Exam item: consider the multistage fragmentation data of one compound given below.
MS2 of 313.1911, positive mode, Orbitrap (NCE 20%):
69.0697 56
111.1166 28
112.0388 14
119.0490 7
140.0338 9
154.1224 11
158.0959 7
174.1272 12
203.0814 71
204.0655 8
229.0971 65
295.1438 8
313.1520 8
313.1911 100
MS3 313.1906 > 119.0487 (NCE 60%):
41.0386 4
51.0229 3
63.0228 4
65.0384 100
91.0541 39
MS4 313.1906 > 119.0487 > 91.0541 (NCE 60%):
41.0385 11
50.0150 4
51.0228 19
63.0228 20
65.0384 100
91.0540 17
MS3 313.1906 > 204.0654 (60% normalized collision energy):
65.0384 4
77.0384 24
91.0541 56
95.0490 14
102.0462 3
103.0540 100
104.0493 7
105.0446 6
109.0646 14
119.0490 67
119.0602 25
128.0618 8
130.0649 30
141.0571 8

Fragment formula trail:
C19H25N2O2+ -(C11H18N2O)-> C8H7O+ -(CO)-> C7H7+
Which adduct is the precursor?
[M+H]+
Suggest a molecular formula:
C19H24N2O2
Translate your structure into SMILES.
Cc1ccc(-c2cc(C(=O)N3C(C)CC(C)CC3C)no2)cc1
Structure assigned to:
2,4,6-trimethyl-1-{[5-(4-methylphenyl)-3-isoxazolyl]carbonyl}piperidine
